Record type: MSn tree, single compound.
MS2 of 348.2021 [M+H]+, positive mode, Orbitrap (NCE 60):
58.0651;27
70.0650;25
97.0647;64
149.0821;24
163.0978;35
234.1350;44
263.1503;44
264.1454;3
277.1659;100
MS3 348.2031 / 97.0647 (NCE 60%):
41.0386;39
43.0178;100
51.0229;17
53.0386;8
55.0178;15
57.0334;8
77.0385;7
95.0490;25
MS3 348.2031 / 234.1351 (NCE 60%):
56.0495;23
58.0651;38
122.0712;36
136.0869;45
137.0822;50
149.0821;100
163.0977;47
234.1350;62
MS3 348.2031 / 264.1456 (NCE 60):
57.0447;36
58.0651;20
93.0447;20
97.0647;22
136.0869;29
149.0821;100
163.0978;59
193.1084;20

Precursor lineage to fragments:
C17H26N5O3+, minus C11H17N5O2 gives C6H9O+
C17H26N5O3+, minus C6H10O2 gives C11H16N5O+
C17H26N5O3+, minus C5H8O gives C12H18N5O2+
Question: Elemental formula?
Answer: C17H25N5O3
Question: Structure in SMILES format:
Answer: CN1CCN(c2cc(N3CCOC4(CCCOC4)C3)ncn2)CC1=O
